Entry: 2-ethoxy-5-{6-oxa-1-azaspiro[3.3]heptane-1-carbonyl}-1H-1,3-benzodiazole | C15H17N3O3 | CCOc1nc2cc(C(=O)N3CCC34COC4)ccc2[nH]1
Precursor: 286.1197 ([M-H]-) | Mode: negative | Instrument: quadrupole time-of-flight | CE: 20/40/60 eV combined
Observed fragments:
286.121,1.00 258.089,0.48 228.078,0.37 132.033,0.29 131.025,0.23 158.036,0.19 133.041,0.17 227.070,0.16 257.081,0.14 159.020,0.11 188.046,0.11
